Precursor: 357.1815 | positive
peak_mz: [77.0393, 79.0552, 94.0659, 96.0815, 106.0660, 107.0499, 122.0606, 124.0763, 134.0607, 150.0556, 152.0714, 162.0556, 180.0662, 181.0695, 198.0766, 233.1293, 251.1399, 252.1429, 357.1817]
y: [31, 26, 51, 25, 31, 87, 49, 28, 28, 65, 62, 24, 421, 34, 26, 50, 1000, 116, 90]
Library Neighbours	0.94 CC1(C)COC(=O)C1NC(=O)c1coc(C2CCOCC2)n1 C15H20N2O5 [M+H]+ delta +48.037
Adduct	[M+H]+
Candidate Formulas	C20H24N2O4 (+1.7 ppm), C18H29O5P (-2.9 ppm), C15H25ClN6O2 (+4.1 ppm), C25H24O2 (-9.6 ppm); 61 CHNOPSFCl formulas within 10 ppm
Formula	C20H24N2O4
Precursor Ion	C20H25N2O4+
Diagnostic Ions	77.0393 = phenyl
Smiles	O1CCC(c2nc(C(=O)N3Cc4ccccc4OC(C)(C)C3)co2)CC1
Instrument	Bruker timsTOF Pro 2
Collision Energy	stepped 20/40/60 eV
Ccs	189.3
